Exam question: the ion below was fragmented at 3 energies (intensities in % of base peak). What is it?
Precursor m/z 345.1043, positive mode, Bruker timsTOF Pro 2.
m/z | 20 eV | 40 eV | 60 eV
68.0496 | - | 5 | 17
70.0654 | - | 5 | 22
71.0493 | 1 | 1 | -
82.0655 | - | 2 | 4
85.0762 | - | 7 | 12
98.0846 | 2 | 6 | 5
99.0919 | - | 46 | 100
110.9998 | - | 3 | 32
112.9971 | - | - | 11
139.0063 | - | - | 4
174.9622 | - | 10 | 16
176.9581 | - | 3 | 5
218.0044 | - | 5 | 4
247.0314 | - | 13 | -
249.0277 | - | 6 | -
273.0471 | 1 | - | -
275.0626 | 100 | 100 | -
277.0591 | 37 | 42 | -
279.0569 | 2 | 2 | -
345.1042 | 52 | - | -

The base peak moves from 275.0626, C11H16ClN2O2S+, at the lowest energy to 99.0919, C5H11N2+, at the highest.
ADDUCT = [M+H]+
FORMULA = C15H21ClN2O3S
NAME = 1-[4-(2-chlorobenzenesulfonyl)-1,4-diazepan-1-yl]-2-methylpropan-1-one
SMILES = CC(C)C(=O)N1CCCN(S(=O)(=O)c2ccccc2Cl)CC1
